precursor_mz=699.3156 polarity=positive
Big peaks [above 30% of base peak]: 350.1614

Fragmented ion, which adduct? [2M+H]+. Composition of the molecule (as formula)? C19H19N5O2. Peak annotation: 350.1614 C19H20N5O2+. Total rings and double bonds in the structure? 13. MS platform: Bruker timsTOF Pro 2. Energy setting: 20 eV. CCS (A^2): 256.1.
